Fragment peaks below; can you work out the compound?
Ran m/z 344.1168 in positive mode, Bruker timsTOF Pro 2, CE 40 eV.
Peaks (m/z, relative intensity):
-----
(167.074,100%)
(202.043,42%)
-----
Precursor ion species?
[M+H]+
Deduce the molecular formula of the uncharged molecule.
C18H18ClN3O2
Output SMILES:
O=C1CCC(=O)N1CCNC(c1cccc(Cl)c1)c1ccccn1
